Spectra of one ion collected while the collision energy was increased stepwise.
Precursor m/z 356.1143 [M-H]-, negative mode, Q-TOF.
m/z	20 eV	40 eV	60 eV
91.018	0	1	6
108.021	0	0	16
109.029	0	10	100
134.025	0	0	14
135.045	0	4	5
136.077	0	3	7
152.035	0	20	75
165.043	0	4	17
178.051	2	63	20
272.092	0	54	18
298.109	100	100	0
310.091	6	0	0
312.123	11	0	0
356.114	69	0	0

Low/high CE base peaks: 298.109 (C17H16NO4-) / 109.029 (C6H5O2-).
{"formula": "C19H19NO6", "smiles": "c1(OCC(=O)O)ccc(CCNC(=O)c2cccc3c2OCCO3)cc1"}
